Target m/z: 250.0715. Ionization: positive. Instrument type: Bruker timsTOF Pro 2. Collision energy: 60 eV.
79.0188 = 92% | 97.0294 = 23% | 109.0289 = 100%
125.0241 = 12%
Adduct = [M+H]+
Candidate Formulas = C8H7F4N5 (+1.9 ppm), C12H11NO5 (+2.0 ppm), C11H12N3O2P (-10.0 ppm); 16 CHNOPSFCl formulas within 10 ppm
Formula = C12H11NO5
Precursor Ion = C12H12NO5+
Fragments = 125.0241 C6H5O3+, 109.0289 C6H5O2+, 97.0294 C5H5O2+, 79.0188 C5H3O+
Groups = carboxylic acid, amide, furan
Smiles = Cc1occc1C(=O)NCc1ccc(C(=O)O)o1
Name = 5-{[(2-methylfuran-3-yl)formamido]methyl}furan-2-carboxylic acid
